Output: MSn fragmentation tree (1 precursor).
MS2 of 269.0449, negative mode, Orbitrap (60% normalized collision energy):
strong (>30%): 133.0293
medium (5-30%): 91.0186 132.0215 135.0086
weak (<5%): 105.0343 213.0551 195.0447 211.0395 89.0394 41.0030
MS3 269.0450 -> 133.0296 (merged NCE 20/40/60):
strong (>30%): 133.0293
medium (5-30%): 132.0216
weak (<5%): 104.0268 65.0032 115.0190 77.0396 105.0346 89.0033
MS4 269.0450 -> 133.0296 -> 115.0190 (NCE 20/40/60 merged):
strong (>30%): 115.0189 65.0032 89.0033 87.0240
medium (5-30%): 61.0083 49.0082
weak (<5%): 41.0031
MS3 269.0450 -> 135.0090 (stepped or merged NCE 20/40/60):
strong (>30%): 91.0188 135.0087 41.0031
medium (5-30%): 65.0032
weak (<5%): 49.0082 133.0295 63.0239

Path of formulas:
C15H9O5- -(C7H4O3)-> C8H5O2- -(H2O)-> C8H3O-
Selected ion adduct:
[M-H]-
What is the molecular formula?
C15H10O5
Which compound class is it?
Flavonoids / Flavones
Putative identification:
7,3',4'-Trihydroxyflavone
Deduced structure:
O=c1cc(-c2ccc(O)c(O)c2)oc2cc(O)ccc12
Organism(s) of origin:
Vicia faba, Trigonella foenum-graecum, among others
